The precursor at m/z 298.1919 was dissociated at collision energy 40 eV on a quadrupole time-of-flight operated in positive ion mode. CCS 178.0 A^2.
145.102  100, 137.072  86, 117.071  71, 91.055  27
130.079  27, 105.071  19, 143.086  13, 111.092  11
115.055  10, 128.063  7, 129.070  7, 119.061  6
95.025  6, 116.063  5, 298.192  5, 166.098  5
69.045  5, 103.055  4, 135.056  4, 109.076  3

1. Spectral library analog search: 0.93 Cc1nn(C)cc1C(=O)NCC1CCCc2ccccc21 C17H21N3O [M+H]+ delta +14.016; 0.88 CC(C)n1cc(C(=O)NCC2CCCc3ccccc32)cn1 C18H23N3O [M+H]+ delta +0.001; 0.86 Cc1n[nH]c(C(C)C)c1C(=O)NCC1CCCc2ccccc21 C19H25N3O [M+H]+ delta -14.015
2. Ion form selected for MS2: [M+H]+
3. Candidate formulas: C10H25ClFN7 (+0.8 ppm), C18H23N3O (+1.7 ppm), C12H28ClN3O3 (+9.1 ppm); 16 CHNOPSFCl formulas within 10 ppm
4. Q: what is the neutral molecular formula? C18H23N3O
5. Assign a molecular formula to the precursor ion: C18H24N3O+
6. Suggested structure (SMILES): N(CC1CCCc2ccccc21)C(=O)c1cn[nH]c1C(C)C
